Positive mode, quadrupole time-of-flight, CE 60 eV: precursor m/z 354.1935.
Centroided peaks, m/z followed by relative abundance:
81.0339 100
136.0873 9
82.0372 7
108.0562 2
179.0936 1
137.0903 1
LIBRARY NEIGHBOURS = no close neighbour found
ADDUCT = [M+H]+
CANDIDATE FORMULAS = C13H29Cl2N7 (+0.2 ppm), C19H23N5O2 (+3.0 ppm), C19H31NOS2 (+4.3 ppm); 34 CHNOPSFCl formulas within 10 ppm
FORMULA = C19H23N5O2
PRECURSOR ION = C19H24N5O2+
SMILES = Cc1cc(C(=O)NCCc2nnc3n2CCC3)c(C)n1Cc1ccco1
